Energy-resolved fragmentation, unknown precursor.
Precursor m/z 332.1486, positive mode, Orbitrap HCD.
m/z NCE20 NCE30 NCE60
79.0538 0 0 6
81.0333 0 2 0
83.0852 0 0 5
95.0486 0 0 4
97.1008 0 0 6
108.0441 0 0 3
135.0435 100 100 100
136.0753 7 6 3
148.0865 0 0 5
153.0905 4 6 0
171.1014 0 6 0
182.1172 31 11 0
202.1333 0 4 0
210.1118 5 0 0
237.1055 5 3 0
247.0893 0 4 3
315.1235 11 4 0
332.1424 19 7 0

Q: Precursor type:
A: [M+H]+
Q: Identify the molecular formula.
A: C18H21NO5
Q: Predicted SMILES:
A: CC12CCC(C(=O)NCc3ccc4c(c3)OCO4)(OC1=O)C2(C)C
